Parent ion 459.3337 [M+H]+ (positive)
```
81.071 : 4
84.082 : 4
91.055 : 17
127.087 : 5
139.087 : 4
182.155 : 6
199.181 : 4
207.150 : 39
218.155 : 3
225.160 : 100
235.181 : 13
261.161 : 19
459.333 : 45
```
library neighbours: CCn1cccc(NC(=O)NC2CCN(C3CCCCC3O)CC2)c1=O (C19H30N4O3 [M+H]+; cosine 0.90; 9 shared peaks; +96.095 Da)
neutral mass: 458.3257
candidate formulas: C26H42N4O3 (+1.6 ppm), C16H43FN10O2S (-2.4 ppm), C25H46O7 (+4.5 ppm), C22H46N6S2 (+8.5 ppm); 41 CHNOPSFCl formulas within 10 ppm
formula: C26H42N4O3
smiles: CCC(NC(=O)NC1CCN(C2CCCCC2O)CC1)C1CN(Cc2ccccc2)CCO1
name: 1-[1-(4-benzylmorpholin-2-yl)propyl]-3-[1-(2-hydroxycyclohexyl)piperidin-4-yl]urea
instrument: Bruker timsTOF Pro 2
collision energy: stepped 20/40/60 eV
ccs: 217.4
